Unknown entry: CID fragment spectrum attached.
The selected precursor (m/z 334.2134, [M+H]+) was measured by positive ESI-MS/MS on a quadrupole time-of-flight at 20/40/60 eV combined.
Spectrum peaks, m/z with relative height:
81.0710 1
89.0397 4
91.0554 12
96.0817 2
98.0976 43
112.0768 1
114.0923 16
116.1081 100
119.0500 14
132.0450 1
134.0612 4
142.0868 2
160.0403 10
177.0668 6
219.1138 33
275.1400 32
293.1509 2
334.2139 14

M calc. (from [M+H]+): 334.2134 - 1.0073 = 333.2061 Da
Mass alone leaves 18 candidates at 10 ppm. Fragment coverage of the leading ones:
C18H27N3O3 +2.6 ppm, 87%
C13H28ClN7O +5.2 ppm, 86%
C12H28N7O2P +5.7 ppm, 89%
Tie-break: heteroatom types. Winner C18H27N3O3 (+2.6 ppm, RDBE 7); runner-up C12H28N7O2P needs more element kinds.
Major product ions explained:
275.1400 C15H19N2O3+, loss of C3H9N
219.1138 C12H15N2O2+, loss of C6H13NO
119.0500 C8H7O+, loss of C10H21N3O2
116.1081 C6H14NO+, loss of C12H14N2O2
114.0923 C6H12NO+, loss of C12H16N2O2
98.0976 C6H12N+, loss of C12H16N2O3
91.0554 C7H7+, loss of C11H21N3O3; benzyl/tropylium
Final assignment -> 2,6-dimethyl-N-({3-[(propan-2-yl)carbamoyl]phenyl}methyl)morpholine-4-carboxamide, C18H27N3O3, CC(C)NC(=O)c1cccc(CNC(=O)N2CC(C)OC(C)C2)c1
